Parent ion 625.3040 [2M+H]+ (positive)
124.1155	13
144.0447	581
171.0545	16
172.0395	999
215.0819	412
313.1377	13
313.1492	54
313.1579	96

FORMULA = C18H20N2O3
SMILES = O=C(c1cc2ccccc2c(=O)[nH]1)N1CCOC2CCCCC21
INSTRUMENT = Bruker timsTOF Pro 2
COLLISION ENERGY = 60 eV
CCS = 254.4
